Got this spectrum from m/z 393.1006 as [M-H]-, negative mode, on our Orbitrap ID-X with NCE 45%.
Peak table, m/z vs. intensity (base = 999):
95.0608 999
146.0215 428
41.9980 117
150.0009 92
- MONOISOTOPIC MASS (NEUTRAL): 394.1075
- From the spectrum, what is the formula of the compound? C18H17F3N4OS
- Resolved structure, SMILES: Cc1cc(C)n(C(CNC(=O)c2ccc(C(F)(F)F)nc2)c2ccsc2)n1
